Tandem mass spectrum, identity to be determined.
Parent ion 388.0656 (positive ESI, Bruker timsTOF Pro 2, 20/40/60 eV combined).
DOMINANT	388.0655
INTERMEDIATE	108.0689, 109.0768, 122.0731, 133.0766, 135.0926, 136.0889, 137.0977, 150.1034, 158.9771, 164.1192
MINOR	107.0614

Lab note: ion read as [M+H]+, so M = 388.0656 - 1.0073 = 387.0583 Da.
Elemental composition C16H19Cl2N3O2S (+2.1 ppm, RDBE 8), picked from 174 formulas within 10 ppm.
The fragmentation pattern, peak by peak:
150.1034 C8H12N3+, loss of C8H8Cl2O2S
135.0926 C8H11N2+, loss of C8H9Cl2NO2S
133.0766 C8H9N2+, loss of C8H11Cl2NO2S
109.0768 C6H9N2+, loss of C10H11Cl2NO2S
108.0689 C6H8N2+, loss of C10H12Cl2NO2S
Formula C16H19Cl2N3O2S - structure CN(C1CCCc2c1cnn2C)S(=O)(=O)Cc1ccc(Cl)cc1Cl.
